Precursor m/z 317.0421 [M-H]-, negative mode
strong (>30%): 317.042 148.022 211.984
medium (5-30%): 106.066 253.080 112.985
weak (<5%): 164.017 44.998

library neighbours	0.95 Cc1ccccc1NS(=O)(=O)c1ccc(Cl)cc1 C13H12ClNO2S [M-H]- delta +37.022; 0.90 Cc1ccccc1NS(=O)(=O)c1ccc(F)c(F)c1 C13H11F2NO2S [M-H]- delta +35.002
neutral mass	318.0497
formula	C15H14N2O2S2
smiles	Cc1nc2ccc(S(=O)(=O)Nc3ccccc3C)cc2s1
instrument	Orbitrap ID-X
collision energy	merged NCE 20/45/60
